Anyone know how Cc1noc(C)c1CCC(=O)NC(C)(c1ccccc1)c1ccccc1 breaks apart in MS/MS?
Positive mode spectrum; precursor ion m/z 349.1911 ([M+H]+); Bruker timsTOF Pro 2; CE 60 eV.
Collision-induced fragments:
mz:
165.071,103.055,166.078,179.086,77.040,178.079,181.102,153.071
rel_int:
1.00,0.94,0.77,0.20,0.18,0.14,0.10,0.08
CCS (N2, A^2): 183.4
